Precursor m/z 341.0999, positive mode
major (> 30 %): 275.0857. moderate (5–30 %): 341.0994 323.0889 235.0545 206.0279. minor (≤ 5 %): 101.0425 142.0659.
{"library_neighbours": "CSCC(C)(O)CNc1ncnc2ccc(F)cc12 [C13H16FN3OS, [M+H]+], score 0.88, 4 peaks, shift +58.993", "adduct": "[M+H]+", "formula": "C15H20N2O3S2", "groups": "alcohol; sulfonamide; thioether; benzene ring; pyridine", "smiles": "CSCC(C)(O)CNS(=O)(=O)c1cccc2cc(C)cnc12", "name": "N-[2-hydroxy-2-methyl-3-(methylsulfanyl)propyl]-3-methylquinoline-8-sulfonamide", "instrument": "Bruker timsTOF Pro 2", "collision_energy": "20 eV", "ccs": "174.1"}
